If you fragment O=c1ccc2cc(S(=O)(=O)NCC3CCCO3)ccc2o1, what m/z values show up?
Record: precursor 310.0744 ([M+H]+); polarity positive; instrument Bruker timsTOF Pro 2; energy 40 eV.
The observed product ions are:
117.0339: 100%
145.0290: 67%
89.0383: 46%
161.0241: 43%
173.0345: 36%
208.9906: 24%
85.0648: 16%
67.0544: 10%
147.0432: 7%
84.0813: 6%
133.0297: 5%
226.0157: 3%
